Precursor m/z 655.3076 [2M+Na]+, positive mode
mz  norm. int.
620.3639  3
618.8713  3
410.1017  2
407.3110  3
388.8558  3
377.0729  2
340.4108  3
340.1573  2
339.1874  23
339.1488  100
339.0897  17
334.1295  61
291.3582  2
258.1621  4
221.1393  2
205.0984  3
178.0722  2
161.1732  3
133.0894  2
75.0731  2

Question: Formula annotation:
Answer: C18H21FN2O2
Question: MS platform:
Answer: Bruker timsTOF Pro 2
Question: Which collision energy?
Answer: 20/40/60 eV combined
Question: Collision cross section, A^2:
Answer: 265.1
